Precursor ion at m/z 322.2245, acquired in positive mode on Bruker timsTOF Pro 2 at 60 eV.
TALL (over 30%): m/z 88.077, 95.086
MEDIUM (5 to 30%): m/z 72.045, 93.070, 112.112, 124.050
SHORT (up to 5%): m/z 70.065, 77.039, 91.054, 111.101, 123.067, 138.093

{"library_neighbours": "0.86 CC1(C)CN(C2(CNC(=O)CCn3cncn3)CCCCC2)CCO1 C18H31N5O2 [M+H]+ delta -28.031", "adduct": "[M+H]+", "formula": "C16H27N5O2", "fragments": "112.112 C7H14N+, 95.086 C7H11+, 93.070 C7H9+, 88.077 C4H10NO+, 72.045 C3H6NO+", "smiles": "O=C(CCn1cncn1)NCC1(N2CCOCC2)CCCCC1"}
